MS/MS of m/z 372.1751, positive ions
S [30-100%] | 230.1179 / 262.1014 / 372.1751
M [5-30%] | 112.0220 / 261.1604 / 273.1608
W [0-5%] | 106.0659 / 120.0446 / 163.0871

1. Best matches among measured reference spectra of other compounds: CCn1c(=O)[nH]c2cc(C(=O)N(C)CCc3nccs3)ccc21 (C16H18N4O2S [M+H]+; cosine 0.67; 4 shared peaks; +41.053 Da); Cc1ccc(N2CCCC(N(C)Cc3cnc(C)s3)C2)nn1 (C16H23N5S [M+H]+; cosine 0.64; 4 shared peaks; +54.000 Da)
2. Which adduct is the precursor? [M+H]+
3. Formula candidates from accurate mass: C20H25N3O2S (+2.9 ppm), C15H26ClN7S (+5.2 ppm), C14H30NO8P (-8.3 ppm), C12H24F3N7OS (-9.9 ppm); 69 CHNOPSFCl formulas within 10 ppm
4. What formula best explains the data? C20H25N3O2S
5. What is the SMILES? Cc1ncc(CN(C)C(=O)c2cccc(NC(=O)C3CCCCC3)c2)s1
6. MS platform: Bruker timsTOF Pro 2
7. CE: 20 eV
8. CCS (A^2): 189.3
